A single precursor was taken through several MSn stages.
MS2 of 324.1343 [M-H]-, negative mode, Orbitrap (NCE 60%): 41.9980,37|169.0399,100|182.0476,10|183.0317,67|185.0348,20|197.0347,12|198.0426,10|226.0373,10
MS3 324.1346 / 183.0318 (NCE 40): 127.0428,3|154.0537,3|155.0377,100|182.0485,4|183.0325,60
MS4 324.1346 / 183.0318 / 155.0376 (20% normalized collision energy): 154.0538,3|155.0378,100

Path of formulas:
C18H18N3O3-, minus C7H13N2O gives C11H5NO2-, minus CO gives C10H5NO-
Write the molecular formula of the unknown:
C18H19N3O3
Proposed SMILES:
COc1ccc2nccc(C(=O)Nc3cc(C(C)(C)C)no3)c2c1
What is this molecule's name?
N-(3-tert-butyl-1,2-oxazol-5-yl)-6-methoxyquinoline-4-carboxamide
